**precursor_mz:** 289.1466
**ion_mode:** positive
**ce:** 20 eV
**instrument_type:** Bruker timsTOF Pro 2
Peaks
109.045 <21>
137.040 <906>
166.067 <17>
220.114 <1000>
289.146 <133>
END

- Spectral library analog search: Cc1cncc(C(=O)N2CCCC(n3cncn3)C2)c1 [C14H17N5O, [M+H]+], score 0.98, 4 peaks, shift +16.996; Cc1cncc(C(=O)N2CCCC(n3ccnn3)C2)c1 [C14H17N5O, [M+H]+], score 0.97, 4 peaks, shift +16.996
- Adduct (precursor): [M+H]+
- Elemental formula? C15H17FN4O
- Ion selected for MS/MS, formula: C15H18FN4O+
- Are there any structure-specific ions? 109.045 = fluorobenzyl
- Proposed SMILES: Cc1ccc(C(=O)N2CCC(n3cncn3)CC2)cc1F
